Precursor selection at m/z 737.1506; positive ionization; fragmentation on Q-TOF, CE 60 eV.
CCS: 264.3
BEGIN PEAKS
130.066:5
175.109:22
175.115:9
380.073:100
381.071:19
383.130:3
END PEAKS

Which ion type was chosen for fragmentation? [2M+Na]+. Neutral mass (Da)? 357.0817. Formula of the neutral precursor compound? C14H19N3O4S2. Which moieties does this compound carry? carboxylic acid; sulfonamide; thiophene; pyrazole. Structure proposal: CC(C)CCn1ccc(NS(=O)(=O)c2cc(C)c(C(=O)O)s2)n1.
